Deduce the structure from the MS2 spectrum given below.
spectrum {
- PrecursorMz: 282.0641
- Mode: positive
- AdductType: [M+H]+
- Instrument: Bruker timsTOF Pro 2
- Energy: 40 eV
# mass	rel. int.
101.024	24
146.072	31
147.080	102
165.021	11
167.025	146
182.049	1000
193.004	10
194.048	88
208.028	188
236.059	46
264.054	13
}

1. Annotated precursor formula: C12H13ClN3O3+
2. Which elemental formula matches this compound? C12H12ClN3O3
3. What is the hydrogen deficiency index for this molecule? 8
4. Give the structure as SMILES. Cn1c(NC(=O)CCC(=O)O)nc2cc(Cl)ccc21
